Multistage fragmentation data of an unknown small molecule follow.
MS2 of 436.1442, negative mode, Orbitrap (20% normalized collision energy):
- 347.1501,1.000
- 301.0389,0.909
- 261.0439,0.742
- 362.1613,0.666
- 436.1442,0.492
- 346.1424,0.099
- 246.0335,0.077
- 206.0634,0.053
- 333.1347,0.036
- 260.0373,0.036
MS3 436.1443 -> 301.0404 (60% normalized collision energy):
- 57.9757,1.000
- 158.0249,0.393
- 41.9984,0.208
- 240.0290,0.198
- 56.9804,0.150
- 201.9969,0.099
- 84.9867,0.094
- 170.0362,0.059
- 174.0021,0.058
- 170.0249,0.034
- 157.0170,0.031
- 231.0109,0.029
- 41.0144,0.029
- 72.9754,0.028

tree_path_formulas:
C22H22N5O3S- -(C9H13N)-> C13H9N4O3S-
{"adduct": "[M-H]-", "formula": "C22H23N5O3S", "smiles": "COc1cccc2cc(-c3nnc(SCC(=O)Nc4ccccc4C(C)C)n3N)oc12"}
